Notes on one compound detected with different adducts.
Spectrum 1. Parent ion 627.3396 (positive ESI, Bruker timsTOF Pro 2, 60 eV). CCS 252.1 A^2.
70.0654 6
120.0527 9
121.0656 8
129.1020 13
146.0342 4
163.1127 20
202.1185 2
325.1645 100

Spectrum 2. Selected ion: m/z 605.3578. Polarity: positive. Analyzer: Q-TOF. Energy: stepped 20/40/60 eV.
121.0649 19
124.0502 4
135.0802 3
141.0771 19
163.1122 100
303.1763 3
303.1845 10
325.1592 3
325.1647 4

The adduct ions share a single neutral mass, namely 302.1752 from 627.3396 as [2M+Na]+, 302.1753 from 605.3578 as [2M+H]+.
Formula: C16H22N4O2
Fragments: from the [2M+Na]+ precursor, 325.1645 C16H22N4NaO2+; 163.1127 C11H15O+; 121.0656 C8H9O+; 120.0527 C4H7N3Na+; 70.0654 C4H8N+
Smiles: COc1ccc(C(NC(=O)Nc2ccn(C)n2)C(C)C)cc1
